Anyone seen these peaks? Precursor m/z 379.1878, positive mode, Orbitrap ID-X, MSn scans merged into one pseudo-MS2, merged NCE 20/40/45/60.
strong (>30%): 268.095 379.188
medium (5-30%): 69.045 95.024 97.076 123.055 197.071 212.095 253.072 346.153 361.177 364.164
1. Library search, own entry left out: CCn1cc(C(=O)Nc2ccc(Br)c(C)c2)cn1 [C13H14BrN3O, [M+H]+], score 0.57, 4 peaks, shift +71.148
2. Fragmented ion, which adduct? [M+H]+
3. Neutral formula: C20H22N6O2
4. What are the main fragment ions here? 346.153 C19H18N6O+; 268.095 C14H12N4O2+; 123.055 C6H7N2O+; 97.076 C5H9N2+; 95.024 C4H3N2O+
5. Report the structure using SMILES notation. CCn1nccc1C(=O)Nc1cc(-c2cc3c(OC)cccc3n2CC)[nH]n1
